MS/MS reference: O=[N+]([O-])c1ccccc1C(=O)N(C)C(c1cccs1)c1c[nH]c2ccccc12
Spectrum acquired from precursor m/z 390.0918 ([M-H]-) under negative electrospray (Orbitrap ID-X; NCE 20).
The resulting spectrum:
+++ >30%: m/z 122.024 179.045
++ 5-30%: m/z 45.993 [NO2-] 92.026
